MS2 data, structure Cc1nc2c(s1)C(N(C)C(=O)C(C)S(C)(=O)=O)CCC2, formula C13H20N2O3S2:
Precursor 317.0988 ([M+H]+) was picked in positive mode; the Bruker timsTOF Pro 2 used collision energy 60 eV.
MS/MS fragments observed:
99.027 6
107.073 12
111.027 8
112.022 32
126.037 9
134.097 7
138.037 7
140.053 100
148.076 7
152.053 33
162.091 11
181.080 75
Ion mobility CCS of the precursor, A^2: 169.1
